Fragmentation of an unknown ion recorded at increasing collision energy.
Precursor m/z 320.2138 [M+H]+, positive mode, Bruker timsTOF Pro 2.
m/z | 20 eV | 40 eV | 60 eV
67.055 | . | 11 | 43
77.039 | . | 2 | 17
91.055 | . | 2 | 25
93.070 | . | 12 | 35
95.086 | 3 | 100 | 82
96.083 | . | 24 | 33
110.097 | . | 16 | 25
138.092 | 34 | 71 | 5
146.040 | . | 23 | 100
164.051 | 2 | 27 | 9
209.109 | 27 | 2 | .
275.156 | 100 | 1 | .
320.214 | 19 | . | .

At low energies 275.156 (C16H20FN2O+) dominates the spectrum; 146.040 (C9H5FN+) does so at high energies.
formula: C18H26FN3O
smiles: CN(C)C(CNC(=O)N1CCCC12CCC2)c1ccc(F)cc1
